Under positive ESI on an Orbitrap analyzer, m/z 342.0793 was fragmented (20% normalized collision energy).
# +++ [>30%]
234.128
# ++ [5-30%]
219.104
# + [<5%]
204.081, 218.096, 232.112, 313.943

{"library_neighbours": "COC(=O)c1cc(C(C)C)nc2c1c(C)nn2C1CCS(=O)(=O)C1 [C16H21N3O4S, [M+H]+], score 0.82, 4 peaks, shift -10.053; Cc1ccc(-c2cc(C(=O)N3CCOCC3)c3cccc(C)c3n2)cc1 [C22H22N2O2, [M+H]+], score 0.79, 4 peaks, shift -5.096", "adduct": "[M+H]+", "neutral_mass": "341.0722", "formula": "C18H15NO4S", "smiles": "C#CC1OC(=O)N(S(=O)(=O)c2ccc(C)cc2)c2cccc(C)c21"}
